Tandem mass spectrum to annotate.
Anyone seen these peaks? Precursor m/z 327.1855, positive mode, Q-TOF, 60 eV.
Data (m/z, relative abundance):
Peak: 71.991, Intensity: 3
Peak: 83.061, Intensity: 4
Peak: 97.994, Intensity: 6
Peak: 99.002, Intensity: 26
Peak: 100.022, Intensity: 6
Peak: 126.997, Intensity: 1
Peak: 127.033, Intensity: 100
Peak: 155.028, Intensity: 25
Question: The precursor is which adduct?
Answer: [M+H]+
Question: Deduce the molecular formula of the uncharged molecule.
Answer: C15H26N4O2S
Question: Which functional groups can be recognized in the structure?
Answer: amide, tertiary amine, aniline nitrogen, morpholine, thiazole
Question: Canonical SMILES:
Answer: C1(CNC(=O)c2cnc(NCC)s2)CN(CC(C)C)CCO1
Question: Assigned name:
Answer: 2-(ethylamino)-N-{[4-(2-methylpropyl)morpholin-2-yl]methyl}-1,3-thiazole-5-carboxamide
